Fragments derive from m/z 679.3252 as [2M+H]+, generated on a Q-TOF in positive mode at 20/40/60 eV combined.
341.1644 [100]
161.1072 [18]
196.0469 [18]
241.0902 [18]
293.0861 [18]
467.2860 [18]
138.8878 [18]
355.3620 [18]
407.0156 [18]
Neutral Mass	339.1583
Formula	C19H21N3O3
Smiles	Cc1ccc(CNC(=O)C2COCC(=O)N2Cc2ccccc2)cn1
